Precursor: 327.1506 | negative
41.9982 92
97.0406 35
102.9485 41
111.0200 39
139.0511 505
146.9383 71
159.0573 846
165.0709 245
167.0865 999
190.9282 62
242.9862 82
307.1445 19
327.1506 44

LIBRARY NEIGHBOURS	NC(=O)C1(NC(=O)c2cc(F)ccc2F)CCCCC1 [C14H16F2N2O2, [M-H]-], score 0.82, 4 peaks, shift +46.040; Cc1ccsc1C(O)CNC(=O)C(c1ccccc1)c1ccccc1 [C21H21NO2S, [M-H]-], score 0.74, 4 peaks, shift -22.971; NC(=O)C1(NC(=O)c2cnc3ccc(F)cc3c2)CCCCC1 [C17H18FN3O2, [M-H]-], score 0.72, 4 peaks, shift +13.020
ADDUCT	[M-H]-
FORMULA	C19H21FN2O2
SMILES	CC(NC(=O)C(c1ccccc1)c1ccccc1)C(=O)NCCF
INSTRUMENT	Orbitrap ID-X
COLLISION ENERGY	merged NCE 15/20/60
